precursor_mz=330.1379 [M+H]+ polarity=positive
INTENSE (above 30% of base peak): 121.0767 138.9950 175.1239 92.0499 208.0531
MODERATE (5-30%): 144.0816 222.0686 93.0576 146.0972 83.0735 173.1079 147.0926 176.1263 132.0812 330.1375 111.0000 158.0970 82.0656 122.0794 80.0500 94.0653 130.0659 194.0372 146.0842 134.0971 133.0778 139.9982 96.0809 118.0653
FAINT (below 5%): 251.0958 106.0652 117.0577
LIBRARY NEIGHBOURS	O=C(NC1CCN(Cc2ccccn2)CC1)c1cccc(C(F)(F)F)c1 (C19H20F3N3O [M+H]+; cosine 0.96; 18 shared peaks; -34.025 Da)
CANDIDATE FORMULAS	C8H21ClFN9S (-2.1 ppm), C11H22F2N3O4P (-3.0 ppm), C18H20ClN3O (+3.4 ppm), C9H24N5O4PS (+6.0 ppm); 42 CHNOPSFCl formulas within 10 ppm
FORMULA	C18H20ClN3O
PRECURSOR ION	C18H21ClN3O+
FRAGMENTS	222.0686 C12H13ClNO+; 208.0531 C11H11ClNO+; 175.1239 C11H15N2+; 144.0816 C10H10N+; 138.9950 C7H4ClO+; 121.0767 C7H9N2+; 93.0576 C6H7N+; 92.0499 C6H6N+
SMILES	O=C(NC1CCN(Cc2ccccn2)CC1)c1cccc(Cl)c1
NAME	3-chloro-N-{1-[(pyridin-2-yl)methyl]piperidin-4-yl}benzamide
INSTRUMENT	Bruker timsTOF Pro 2
COLLISION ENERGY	40 eV
CCS	181.1
